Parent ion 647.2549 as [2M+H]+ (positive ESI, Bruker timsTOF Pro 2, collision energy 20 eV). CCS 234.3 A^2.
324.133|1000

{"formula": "C16H16F3N3O"}
